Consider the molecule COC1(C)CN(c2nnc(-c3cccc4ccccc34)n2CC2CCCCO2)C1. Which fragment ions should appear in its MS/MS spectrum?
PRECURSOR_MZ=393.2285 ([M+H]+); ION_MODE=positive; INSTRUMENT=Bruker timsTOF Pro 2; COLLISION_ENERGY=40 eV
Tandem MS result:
(263.130,100)
(393.229,89)
(295.156,57)
(99.081,47)
(81.070,40)
(223.098,36)
(321.171,24)
(225.113,16)
(361.202,12)
(265.143,10)
(235.098,9)
(79.054,9)
CCS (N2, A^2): 195.2
